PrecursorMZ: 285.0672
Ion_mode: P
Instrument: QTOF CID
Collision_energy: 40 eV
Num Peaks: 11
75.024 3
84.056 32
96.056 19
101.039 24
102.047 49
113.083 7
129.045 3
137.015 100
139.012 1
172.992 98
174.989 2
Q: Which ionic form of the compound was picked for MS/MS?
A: [M+H]+
Q: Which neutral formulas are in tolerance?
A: C16H13O3P (-1.1 ppm), C12H14Cl2N4 (+1.3 ppm), C9H15Cl2FN4O (-2.7 ppm), C8H14F2N4OS2 (+7.8 ppm); 49 CHNOPSFCl formulas within 10 ppm
Q: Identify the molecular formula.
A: C12H14Cl2N4
Q: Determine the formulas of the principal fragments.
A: 172.992 C8H7Cl2+; 137.015 C8H6Cl+; 102.047 C8H6+
Q: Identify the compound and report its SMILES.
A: CC(NCc1ncnn1C)c1ccc(Cl)cc1Cl
